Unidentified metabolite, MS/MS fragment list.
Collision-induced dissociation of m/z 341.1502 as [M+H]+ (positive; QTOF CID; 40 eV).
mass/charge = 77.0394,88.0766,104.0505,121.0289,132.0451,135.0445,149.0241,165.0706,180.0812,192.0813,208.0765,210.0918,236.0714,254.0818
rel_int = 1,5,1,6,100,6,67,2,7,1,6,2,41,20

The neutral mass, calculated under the [M+H]+ assumption, is 341.1502 - 1.0073 = 340.1429 Da.
The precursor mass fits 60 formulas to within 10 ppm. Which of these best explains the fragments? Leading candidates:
C12H20N8O2S -0.2 ppm, 97%
C19H20N2O4 +1.8 ppm, 100%
C13H21N6O3P +4.8 ppm, 96%
C12H17FN8O3 +6.3 ppm, 100%
Candidate C19H20N2O4 preferred (+1.8 ppm, RDBE 11); candidates such as C12H17FN8O3 achieve the same coverage only with more heteroatom kinds.
What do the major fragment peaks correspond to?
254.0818 C15H12NO3+, loss of morpholine (C4H9NO)
236.0714 C15H10NO2+, loss of C4H11NO2
180.0812 C13H10N+, loss of C6H11NO4
149.0241 C8H5O3+, loss of C11H16N2O
132.0451 C8H6NO+, loss of C11H15NO3
Assign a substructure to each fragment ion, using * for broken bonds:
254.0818 *Cc1ccccc1NC(=O)c1cccc(C(=O)O)c1
236.0714 *Cc1ccccc1NC(=O)c1cccc(C(*)=O)c1
149.0241 *C(=O)c1cccc(C(=O)O)c1
132.0451 *Cc1ccccc1NC(*)=O
Best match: O=C(O)c1cccc(C(=O)Nc2ccccc2CN2CCOCC2)c1 [C19H20N2O4]
